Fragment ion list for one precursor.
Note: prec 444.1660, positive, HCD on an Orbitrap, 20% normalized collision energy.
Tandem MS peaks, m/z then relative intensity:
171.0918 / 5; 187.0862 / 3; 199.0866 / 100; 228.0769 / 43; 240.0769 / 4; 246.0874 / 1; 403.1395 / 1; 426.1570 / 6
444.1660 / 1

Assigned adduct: [M+H]+. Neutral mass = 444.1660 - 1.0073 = 443.1587 Da.
Tolerance 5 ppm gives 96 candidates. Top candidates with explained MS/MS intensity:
C20H25F3N3O3P +0.4 ppm, 100%
C19H22ClN9O2 +0.5 ppm, 100%
C18H22N9O3P +0.9 ppm, 100%
C24H21N5O4 -1.4 ppm, 100%
Rather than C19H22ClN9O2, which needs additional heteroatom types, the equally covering C24H21N5O4 is selected (-1.4 ppm, RDBE 17).
So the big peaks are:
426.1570 C24H20N5O3+, loss of water (H2O)
240.0769 C13H10N3O2+, loss of C11H12N2O2
228.0769 C12H10N3O2+, loss of C12H12N2O2
199.0866 C12H11N2O+, loss of C12H11N3O3
171.0918 C11H11N2+, loss of C13H11N3O4
Natural-product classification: Alkaloids / Anthranilic acid alkaloids / Quinazoline alkaloids
Identification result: BRD-K35234321-001-01-9 (C24H21N5O4) with SMILES CC1C(=O)N2c3ccccc3C3(O)CC4C(=O)NC(C)(c5nc6ccccc6c(=O)n54)N1C23.
